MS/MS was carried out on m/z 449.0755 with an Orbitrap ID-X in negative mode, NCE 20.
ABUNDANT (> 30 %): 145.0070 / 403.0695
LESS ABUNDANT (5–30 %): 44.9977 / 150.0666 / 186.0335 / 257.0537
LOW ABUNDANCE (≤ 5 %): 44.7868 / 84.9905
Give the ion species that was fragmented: [M+HCOO]-
Formula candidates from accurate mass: C15H15F3N4O4S (+1.7 ppm), C14H20ClF3N2O4S (-2.8 ppm), C19H18FN2O3PS (+3.3 ppm), C11H15ClFN10O2P (-4.1 ppm); 120 CHNOPSFCl formulas within 5 ppm
Composition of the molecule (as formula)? C15H15F3N4O4S
Formula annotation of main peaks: 403.0695 C15H14F3N4O4S-
Candidate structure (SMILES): O=C1C(NS(=O)(=O)c2cn(C)cn2)CCN1c1cccc(OC(F)(F)F)c1
